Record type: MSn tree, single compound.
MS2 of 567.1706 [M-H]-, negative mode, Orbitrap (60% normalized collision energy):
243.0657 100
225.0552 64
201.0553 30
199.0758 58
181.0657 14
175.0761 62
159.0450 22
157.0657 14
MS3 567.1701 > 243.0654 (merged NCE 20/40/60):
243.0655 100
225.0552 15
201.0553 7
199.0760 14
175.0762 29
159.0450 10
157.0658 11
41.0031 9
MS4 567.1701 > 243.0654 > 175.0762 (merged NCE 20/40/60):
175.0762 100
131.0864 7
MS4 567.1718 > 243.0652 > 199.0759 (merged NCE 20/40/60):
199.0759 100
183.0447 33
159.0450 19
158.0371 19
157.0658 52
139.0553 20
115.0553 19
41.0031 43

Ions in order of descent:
C26H31O14- -(C12H20O10)-> C14H11O4- -(CO2)-> C13H11O2-
What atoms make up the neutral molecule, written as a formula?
C26H32O14
Class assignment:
Phenylpropanoids and polyketides > Stilbenes > Stilbene glycosides
Structural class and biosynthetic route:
Shikimates and Phenylpropanoids / Stilbenoids
SMILES:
C1(O)C(Oc2cc(O)cc(C=Cc3ccc(OC4OC(CO)C(O)C(O)C4O)cc3O)c2)OC(CO)C(O)C1O
Structure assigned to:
Mulberroside A
Known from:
Morus alba, Morus nigra, Morus lhou
